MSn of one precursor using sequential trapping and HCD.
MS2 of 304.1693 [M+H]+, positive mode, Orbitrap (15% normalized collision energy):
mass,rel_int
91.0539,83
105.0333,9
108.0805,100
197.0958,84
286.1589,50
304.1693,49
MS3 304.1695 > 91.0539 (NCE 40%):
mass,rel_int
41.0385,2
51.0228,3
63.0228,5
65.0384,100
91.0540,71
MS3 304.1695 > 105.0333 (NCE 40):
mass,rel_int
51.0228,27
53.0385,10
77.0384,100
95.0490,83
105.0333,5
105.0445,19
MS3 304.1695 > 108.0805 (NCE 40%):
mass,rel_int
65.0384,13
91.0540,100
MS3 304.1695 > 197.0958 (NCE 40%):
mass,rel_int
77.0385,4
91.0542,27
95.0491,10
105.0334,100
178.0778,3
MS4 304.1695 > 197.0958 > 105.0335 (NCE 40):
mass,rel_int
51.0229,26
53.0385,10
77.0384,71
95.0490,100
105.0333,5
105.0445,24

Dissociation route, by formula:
C21H22NO+ -(C14H15NO)-> C7H7+
C21H22NO+ -(C14H17N)-> C7H5O+
C21H22NO+ -(C14H12O)-> C7H10N+
C21H22NO+ -(C7H9N)-> C14H13O+ -(C7H8)-> C7H5O+
Write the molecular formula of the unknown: C21H21NO. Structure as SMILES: c1ccccc1CNC(c1ccccc1)C(O)c1ccccc1.
